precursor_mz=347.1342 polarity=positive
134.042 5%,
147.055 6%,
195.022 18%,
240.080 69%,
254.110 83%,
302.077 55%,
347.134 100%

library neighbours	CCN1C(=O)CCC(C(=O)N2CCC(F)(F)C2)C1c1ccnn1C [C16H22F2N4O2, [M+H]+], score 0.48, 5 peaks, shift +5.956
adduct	[M+H]+
formula	C14H20F2N4O2S
neutral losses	C2H7N (dimethylamine or ethylamine) to 302.077
name	3,3-difluoro-N-[4-(trimethyl-S-aminosulfonimidoyl)phenyl]pyrrolidine-1-carboxamide
smiles	CN=S(=O)(c1ccc(NC(=O)N2CCC(F)(F)C2)cc1)N(C)C
instrument	Orbitrap ID-X
collision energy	NCE 20
